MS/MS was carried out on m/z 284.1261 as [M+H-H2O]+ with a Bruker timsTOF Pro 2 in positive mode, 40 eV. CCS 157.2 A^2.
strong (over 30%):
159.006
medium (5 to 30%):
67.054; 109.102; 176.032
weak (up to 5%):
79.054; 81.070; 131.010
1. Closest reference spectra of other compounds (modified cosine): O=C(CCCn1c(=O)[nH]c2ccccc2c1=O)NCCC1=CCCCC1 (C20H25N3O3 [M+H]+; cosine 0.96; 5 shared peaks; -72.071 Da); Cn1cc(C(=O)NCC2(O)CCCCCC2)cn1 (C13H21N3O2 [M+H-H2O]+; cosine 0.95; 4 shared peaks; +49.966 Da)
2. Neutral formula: C15H18F3NO2
3. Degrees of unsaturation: 6
4. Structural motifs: amide, alcohol, benzene ring, aryl fluoride
5. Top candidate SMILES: CC1(CNC(=O)c2c(F)cc(F)cc2F)CCCCC1O
